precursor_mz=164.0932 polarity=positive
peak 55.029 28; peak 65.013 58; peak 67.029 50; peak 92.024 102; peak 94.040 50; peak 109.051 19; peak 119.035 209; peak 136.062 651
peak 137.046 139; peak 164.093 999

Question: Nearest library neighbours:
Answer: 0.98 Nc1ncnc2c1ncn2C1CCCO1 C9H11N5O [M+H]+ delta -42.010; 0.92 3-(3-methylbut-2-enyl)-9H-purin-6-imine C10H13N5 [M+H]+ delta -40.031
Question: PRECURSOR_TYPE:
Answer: [M+H]+
Question: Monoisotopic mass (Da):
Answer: 163.0858
Question: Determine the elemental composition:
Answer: C7H9N5
Question: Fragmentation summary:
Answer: 136.062 C5H6N5+, 119.035 C5H3N4+
Question: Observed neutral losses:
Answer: C2H4 (ethylene) to 136.062
Question: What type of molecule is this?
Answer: Purines and purine derivatives
Question: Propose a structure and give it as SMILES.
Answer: CCn1cnc2c(N)ncnc21
Question: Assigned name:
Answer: 9-Ethyladenine
Question: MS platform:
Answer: Orbitrap ID-X, MSn scans merged into one pseudo-MS2
Question: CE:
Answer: NCE 20/40/45/60 merged
